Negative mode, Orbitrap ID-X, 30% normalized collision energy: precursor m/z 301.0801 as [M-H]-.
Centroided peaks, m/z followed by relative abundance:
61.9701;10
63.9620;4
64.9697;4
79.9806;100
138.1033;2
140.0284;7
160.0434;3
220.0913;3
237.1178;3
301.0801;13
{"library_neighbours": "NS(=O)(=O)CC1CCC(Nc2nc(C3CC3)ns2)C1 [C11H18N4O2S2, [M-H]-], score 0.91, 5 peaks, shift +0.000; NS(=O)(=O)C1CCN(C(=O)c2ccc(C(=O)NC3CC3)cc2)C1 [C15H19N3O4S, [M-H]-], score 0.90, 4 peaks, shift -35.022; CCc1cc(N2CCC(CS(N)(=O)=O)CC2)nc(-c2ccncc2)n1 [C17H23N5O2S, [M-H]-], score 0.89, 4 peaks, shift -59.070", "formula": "C11H18N4O2S2", "fragments": "220.0913 C11H14N3S-, 140.0284 C5H6N3S-, 79.9806 H2NO2S-, 64.9697 HO2S-, 63.9620 O2S-, 61.9701 NOS-", "smiles": "NS(=O)(=O)CC1CCCN(c2nc(C3CC3)ns2)C1"}
